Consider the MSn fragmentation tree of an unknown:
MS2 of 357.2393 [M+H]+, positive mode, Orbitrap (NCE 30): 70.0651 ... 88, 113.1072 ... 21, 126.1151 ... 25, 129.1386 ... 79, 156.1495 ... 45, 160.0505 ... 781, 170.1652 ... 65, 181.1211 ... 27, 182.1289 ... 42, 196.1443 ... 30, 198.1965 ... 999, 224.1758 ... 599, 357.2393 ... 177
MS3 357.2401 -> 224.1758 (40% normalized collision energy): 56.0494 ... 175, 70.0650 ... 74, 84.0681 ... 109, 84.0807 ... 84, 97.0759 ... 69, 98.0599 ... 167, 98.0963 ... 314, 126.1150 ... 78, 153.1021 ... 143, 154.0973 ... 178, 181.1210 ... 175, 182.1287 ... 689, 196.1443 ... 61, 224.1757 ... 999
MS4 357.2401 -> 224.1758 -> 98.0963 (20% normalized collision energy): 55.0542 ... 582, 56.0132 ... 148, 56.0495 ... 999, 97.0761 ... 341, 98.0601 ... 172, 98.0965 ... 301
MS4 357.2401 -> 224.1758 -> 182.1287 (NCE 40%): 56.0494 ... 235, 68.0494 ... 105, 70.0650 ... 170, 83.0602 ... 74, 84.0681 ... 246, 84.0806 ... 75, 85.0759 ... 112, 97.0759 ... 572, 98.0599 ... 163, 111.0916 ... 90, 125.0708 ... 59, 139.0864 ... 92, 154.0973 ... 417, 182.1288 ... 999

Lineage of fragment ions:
C19H29N6O+ -(C7H7N3)-> C12H22N3O+ -(C6H10N2O)-> C6H12N+
C19H29N6O+ -(C7H7N3)-> C12H22N3O+ -(C3H6)-> C9H16N3O+
Molecular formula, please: C19H28N6O. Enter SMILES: CC(C)N1CCN(C2CCN(C(=O)Nc3cnn4ccccc34)C2)CC1.
